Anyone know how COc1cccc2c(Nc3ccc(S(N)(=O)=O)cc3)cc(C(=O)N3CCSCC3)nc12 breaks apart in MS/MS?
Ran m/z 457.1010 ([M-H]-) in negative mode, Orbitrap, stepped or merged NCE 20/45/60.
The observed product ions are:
77.9648 | 128 (NO2S-)
235.0867 | 169
249.0899 | 364
312.0437 | 692 (C15H10N3O3S-)
313.0513 | 493
314.0593 | 146 (C15H12N3O3S-)
328.0370 | 150
328.0748 | 427 (C16H14N3O3S-)
382.0725 | 133
383.0804 | 329 (C18H15N4O4S-)
397.0960 | 466 (C19H17N4O4S-)
457.0988 | 1000 (C21H21N4O4S2-)
